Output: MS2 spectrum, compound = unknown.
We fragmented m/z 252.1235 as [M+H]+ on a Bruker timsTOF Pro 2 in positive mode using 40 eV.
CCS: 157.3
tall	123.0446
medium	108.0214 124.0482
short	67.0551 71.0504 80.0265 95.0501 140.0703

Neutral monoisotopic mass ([M+H]+): 252.1235 - 1.0073 = 251.1162 Da
Mass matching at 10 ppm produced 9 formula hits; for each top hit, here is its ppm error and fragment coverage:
C13H17NO4 +1.9 ppm, 95%
C10H18FNO5 -2.7 ppm, 18%
C7H18N5O3P +6.0 ppm, 23%
C11H14FN5O -8.0 ppm, 88%
m/z 108.0214 unexplained by C11H14FN5O; explained by C13H17NO4 as C6H4O2+.
Fragments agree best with C13H17NO4, which has 6 rings plus double bonds and a +1.9 ppm error.
Main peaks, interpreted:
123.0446 C7H7O2+, loss of C6H11NO2
108.0214 C6H4O2+, loss of C7H14NO2
95.0501 C6H7O+, loss of C7H11NO3
71.0504 C4H7O+, loss of C9H11NO3
67.0551 C5H7+, loss of C8H11NO4
Putative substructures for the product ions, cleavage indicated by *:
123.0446 *C(=O)c1ccoc1CC
108.0214 *Cc1occc1C(*)=O
95.0501 *c1ccoc1CC
67.0551 *CC1CC(*)C1
Verdict: C(=O)(NC1CC(CC(=O)O)C1)c1ccoc1CC (formula C13H17NO4).
